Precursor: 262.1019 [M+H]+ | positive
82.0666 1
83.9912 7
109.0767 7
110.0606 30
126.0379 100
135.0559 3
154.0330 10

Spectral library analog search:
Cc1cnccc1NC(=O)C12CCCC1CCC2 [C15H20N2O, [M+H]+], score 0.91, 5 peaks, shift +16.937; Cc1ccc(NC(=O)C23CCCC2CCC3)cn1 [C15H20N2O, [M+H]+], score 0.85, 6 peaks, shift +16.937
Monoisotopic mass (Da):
261.0936
Formula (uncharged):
C13H15N3OS
Give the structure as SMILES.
c1(C)cc(NC(=O)c2cnc(CCC)s2)ccn1
Instrument:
Bruker timsTOF Pro 2
CE:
40 eV
Collision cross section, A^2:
166.5
